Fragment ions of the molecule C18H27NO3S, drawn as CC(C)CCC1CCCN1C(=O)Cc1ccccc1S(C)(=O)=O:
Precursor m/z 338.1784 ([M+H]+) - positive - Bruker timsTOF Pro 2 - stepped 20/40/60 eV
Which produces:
# abundant
169.0323 [C8H9O2S+] / 338.1794 [C18H28NO3S+]
# less abundant
107.0496 [C7H7O+] / 142.1594 [C9H20N+] / 197.0270 [C9H9O3S+]
# low abundance
77.0393 [C6H5+]
CCS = 182.2
